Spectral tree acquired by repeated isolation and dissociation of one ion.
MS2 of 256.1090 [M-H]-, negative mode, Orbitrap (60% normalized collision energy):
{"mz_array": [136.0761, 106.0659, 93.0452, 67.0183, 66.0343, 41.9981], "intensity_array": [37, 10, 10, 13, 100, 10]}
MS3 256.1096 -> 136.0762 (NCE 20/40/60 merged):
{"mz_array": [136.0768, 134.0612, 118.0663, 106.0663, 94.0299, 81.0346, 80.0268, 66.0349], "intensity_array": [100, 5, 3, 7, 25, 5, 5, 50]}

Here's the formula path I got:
C14H14N3O2- -(C6H4N2O)-> C8H10NO-
{"formula": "C14H15N3O2", "smiles": "O=C(Nc1ccncc1)N1CCCC1c1ccco1", "name": "2-(furan-2-yl)-N-(pyridin-4-yl)pyrrolidine-1-carboxamide"}
